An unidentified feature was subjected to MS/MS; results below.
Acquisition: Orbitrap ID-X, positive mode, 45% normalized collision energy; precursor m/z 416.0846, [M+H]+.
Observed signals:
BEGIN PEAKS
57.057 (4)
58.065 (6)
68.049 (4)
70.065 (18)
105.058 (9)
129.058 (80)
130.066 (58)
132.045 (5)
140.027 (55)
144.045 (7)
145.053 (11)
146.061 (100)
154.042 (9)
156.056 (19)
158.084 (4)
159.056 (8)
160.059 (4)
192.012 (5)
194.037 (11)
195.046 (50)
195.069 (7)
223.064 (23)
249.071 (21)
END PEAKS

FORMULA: C20H18ClN3O3S
RDBE: 13
SMILES: c1cncc2cccc(S(=O)(=O)N(C)C3CCN(c4ccccc4Cl)C3=O)c12
